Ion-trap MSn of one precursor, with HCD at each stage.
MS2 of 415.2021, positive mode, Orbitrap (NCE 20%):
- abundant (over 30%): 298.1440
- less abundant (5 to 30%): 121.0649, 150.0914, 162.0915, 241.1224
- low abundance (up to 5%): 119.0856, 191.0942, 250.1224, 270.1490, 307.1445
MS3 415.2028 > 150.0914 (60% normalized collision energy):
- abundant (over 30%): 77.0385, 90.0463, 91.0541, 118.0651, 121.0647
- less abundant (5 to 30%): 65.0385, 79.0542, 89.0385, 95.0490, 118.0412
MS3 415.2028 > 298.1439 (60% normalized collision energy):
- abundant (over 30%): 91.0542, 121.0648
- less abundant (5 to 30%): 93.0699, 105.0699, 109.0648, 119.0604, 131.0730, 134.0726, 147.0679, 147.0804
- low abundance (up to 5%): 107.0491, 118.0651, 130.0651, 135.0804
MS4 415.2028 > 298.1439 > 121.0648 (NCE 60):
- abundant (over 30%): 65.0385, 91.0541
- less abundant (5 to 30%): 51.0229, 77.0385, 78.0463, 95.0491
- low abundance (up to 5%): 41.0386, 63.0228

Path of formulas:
C26H27N2O3+ -(C17H15NO2)-> C9H12NO+
C26H27N2O3+ -(C8H7N)-> C18H20NO3+ -(C10H11NO2)-> C8H9O+
Question: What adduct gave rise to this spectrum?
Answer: [M+H]+
Question: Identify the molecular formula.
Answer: C26H26N2O3
Question: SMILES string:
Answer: COc1ccc(C(CNC(=O)COc2ccccc2C)c2c[nH]c3ccccc23)cc1
